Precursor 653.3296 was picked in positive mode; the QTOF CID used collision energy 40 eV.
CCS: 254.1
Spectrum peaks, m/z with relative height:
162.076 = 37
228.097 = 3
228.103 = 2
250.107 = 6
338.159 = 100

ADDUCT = [2M+Na]+
FORMULA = C16H21N5O2
FRAGMENTS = 338.159 C16H21N5NaO2+; 250.107 C12H13N5Na+; 162.076 C5H9N5Na+
SMILES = CC(C)(C(=O)O)C(NCc1nnnn1C1CC1)c1ccccc1
